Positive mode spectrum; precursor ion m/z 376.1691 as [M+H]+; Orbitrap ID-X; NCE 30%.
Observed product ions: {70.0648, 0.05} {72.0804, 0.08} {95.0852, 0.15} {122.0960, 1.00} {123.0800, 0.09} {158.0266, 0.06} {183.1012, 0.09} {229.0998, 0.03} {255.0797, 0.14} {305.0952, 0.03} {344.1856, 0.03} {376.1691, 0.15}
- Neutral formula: C19H25N3O3S
- Predicted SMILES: Cc1cccc(NC(=O)c2[nH]c(C)c(S(=O)(=O)N3CCCC3)c2C)c1C
- Can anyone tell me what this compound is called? N-(2,3-DIMETHYLPHENYL)-3,5-DIMETHYL-4-(PYRROLIDINE-1-SULFONYL)-1H-PYRROLE-2-CARBOXAMIDE
